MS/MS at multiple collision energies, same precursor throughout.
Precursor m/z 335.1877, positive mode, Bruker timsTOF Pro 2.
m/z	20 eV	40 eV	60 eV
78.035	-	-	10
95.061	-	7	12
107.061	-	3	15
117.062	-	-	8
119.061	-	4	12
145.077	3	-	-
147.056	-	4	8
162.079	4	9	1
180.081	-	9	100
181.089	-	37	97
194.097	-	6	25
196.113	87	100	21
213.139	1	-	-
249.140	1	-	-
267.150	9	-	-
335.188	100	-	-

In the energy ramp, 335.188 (C20H23N4O+) starts as the base peak and 180.081 (C13H10N+) ends as it.
Adduct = [M+H]+
Formula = C20H22N4O
Smiles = Cc1ccc(CC(NC(=O)C(C)n2cccn2)c2ccccn2)cc1
